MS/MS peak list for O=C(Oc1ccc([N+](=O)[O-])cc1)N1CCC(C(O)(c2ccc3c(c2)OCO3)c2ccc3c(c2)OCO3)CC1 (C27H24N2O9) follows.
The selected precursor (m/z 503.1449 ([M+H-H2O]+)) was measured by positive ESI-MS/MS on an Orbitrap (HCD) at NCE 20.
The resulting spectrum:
big peaks (30-100%): [135.0439; 199.0756; 242.0820]
mid-size peaks (5-30%): [140.0340; 149.0599; 161.0598; 169.0649; 173.0596; 295.0976; 321.1136; 381.1109]
small peaks (0-5%): [187.0758]
